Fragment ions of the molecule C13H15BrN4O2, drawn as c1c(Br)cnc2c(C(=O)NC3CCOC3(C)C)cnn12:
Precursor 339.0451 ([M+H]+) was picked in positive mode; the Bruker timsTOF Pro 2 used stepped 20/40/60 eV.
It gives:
**major (> 30 %)** 223.946; 339.045
**moderate (5–30 %)** 195.951; 321.034; 240.972
**minor (≤ 5 %)** 117.033; 168.940; 98.097; 116.934
CCS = 166.8
